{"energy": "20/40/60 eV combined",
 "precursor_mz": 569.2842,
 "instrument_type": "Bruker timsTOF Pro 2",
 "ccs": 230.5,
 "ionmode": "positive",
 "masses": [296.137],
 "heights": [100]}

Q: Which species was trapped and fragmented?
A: [2M+Na]+
Q: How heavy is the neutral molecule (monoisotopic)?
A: 273.1477
Q: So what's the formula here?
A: C15H19N3O2
